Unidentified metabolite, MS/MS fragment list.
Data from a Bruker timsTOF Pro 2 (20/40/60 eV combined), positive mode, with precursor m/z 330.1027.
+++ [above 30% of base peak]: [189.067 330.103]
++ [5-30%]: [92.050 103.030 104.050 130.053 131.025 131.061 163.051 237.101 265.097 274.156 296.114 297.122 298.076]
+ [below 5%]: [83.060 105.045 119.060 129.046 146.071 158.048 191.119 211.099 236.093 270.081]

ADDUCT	[M+H]+
NEUTRAL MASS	329.0946
PRECURSOR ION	C15H16N5O2S+
FRAGMENTS	298.076 C14H12N5OS+, 189.067 C10H9N2O2+, 163.051 C8H7N2O2+, 131.061 C8H7N2+, 131.025 C7H3N2O+
NEUTRAL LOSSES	CH4O (methanol) to 298.076
FORMULA	C15H15N5O2S
RDBE	11
GROUPS	ester; methoxy; aniline nitrogen; thioether; pyridine; imidazole; pyrimidine
NAME	methyl 2-{[(4-amino-6-methylpyrimidin-2-yl)sulfanyl]methyl}imidazo[1,2-a]pyridine-8-carboxylate
SMILES	O=C(OC)c1cccn2cc(CSc3nc(C)cc(N)n3)nc12
